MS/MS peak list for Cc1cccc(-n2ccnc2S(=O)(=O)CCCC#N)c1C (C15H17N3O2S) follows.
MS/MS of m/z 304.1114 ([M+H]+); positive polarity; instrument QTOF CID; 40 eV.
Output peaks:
**TALL, 30-100%** 130.0663	131.0735	132.0812	144.0815	171.0924 [C11H11N2+]	173.1081 [C11H13N2+]	189.0488 [C10H9N2S+]
**MEDIUM, 5-30%** 105.0704 [C8H9+]	117.0585	117.0708	121.0655	156.0689 [C10H8N2+]	157.0761 [C10H9N2+]	158.0841 [C10H10N2+]	160.0765	169.0778	170.0840 [C11H10N2+]	191.0644 [C10H11N2S+]	201.0486 [C11H9N2S+]	219.0591 [C11H11N2OS+]
CCS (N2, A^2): 163.6
